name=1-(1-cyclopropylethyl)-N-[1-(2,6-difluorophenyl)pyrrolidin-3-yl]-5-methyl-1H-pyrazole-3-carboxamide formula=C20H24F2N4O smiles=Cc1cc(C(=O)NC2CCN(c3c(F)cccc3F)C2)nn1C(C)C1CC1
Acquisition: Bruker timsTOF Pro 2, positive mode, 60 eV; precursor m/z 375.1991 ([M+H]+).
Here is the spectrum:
DOMINANT [> 30 %]: 140.032	109.041	182.079. INTERMEDIATE [5–30 %]: 142.047	120.025	180.063	148.031. MINOR [≤ 5 %]: 154.047	150.067	95.030	100.019	95.061.
